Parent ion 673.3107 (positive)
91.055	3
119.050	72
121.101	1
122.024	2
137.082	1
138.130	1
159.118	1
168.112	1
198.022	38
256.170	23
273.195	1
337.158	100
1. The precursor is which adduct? [2M+H]+
2. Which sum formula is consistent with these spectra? C17H24N2O3S
3. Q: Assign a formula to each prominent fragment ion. 337.158 C17H25N2O3S+; 198.022 C8H8NO3S+; 119.050 C8H7O+
4. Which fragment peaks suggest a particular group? 91.055 = benzyl/tropylium
5. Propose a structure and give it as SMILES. O=C(c1cccc(CS(N)(=O)=O)c1)N1CCCC1C1CCCC1
6. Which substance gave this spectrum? [3-(2-cyclopentylpyrrolidine-1-carbonyl)phenyl]methanesulfonamide
7. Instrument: Bruker timsTOF Pro 2
8. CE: 60 eV
9. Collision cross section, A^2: 245.8
